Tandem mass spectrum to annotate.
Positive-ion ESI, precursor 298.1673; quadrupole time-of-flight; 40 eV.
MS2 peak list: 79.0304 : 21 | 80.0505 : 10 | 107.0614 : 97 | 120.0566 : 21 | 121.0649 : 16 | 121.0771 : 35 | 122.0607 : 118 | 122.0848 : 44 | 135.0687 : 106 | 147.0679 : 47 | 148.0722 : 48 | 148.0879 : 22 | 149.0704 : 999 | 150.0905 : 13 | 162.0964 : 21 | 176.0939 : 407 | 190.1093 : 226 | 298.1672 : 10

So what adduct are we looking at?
[M+H]+
Which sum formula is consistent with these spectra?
C16H19N5O
What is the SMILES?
Cc1ccccc1OC(C)CNc1ccc2nnc(C)n2n1
Proposed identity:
3-methyl-N-[2-(2-methylphenoxy)propyl]-[1,2,4]triazolo[4,3-b]pyridazin-6-amine
